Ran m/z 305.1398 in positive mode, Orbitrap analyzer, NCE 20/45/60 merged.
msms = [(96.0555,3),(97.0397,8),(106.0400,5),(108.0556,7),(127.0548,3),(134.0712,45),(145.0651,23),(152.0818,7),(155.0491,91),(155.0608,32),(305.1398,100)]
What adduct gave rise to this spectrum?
[M+H]+
Predicted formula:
C18H16N4O
Which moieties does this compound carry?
amide, aniline nitrogen, benzene ring, pyrimidine
Compound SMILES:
O=C(c1cccc2ccccc12)N1CC(Nc2ncccn2)C1
